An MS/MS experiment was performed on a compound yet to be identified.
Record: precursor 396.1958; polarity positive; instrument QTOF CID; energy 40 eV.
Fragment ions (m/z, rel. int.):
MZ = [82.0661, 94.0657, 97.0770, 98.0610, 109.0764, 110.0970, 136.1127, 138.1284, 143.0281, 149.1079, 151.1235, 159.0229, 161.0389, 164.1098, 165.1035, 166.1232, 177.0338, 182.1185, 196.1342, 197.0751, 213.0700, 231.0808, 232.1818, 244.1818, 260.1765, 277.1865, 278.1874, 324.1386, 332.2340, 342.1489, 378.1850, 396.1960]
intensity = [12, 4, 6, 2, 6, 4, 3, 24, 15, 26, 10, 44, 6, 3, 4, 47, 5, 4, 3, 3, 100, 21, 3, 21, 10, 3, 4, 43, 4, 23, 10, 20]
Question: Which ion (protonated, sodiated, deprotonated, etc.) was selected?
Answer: [M+H]+
Question: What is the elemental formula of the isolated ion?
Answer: C19H30N3O4S+
Question: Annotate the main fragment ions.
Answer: 342.1489 C15H24N3O4S+; 324.1386 C15H22N3O3S+; 166.1232 C10H16NO+; 151.1235 C9H15N2+; 149.1079 C9H13N2+; 143.0281 C5H7N2OS+; 138.1284 C9H16N+; 82.0661 C5H8N+
Question: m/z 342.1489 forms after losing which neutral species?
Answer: C4H6
Question: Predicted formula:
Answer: C19H29N3O4S
Question: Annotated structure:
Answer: CCc1nc(S(=O)(=O)N2CC(C(=O)O)C(C3CCCC3)C2)cn1CC1CC1
